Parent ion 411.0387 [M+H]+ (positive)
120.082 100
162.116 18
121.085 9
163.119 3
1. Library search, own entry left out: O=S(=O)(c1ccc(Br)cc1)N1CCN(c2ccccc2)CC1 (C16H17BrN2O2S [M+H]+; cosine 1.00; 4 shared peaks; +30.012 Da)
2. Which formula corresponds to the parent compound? C17H19BrN2O3S
3. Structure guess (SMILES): COc1ccc(Br)cc1S(=O)(=O)N1CCN(c2ccccc2)CC1
4. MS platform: Bruker timsTOF Pro 2
5. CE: 40 eV
6. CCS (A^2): 185.9
